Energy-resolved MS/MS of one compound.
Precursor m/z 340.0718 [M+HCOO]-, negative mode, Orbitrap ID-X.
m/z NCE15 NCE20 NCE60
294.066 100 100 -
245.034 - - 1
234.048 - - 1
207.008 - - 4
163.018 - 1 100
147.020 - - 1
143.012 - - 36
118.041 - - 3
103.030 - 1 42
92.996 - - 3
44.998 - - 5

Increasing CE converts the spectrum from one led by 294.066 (C14H8F4N3-) to one led by 163.018 (C7H3F4-).
Q: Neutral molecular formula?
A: C14H9F4N3
Q: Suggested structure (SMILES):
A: N#Cc1ccc(NCc2cc(F)cc(C(F)(F)F)c2)cn1
